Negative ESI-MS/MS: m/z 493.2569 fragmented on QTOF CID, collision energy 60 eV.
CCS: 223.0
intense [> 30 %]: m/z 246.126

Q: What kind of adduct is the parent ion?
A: [2M-H]-
Q: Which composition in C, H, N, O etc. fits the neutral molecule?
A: C13H17N3O2
Q: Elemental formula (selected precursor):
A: C26H33N6O4-
Q: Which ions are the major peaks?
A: 246.126 C13H16N3O2-
